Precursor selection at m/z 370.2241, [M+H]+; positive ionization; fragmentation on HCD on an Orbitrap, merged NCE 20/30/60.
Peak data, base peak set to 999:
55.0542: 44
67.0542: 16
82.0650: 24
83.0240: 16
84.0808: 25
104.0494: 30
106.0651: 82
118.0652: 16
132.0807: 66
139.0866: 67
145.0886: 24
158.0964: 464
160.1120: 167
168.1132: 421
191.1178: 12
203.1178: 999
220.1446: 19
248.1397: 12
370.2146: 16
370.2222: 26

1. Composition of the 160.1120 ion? C11H14N+
2. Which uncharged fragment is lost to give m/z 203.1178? C8H13N3O
3. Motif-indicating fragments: 84.0808 = tetrahydropyridinium (piperidine type)
4. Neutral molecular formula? C20H27N5O2
5. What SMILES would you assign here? Cc1noc(C2CCCN(C(=O)NCC3CCN(c4ccccc4)C3)C2)n1
